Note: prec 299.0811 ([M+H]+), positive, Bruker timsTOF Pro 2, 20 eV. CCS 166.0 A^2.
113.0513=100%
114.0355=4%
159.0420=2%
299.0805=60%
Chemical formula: C14H10F4N2O. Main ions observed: 113.0513 C5H6FN2+. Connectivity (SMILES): O=C(Cc1cccc(C(F)(F)F)c1)Nc1ccncc1F.
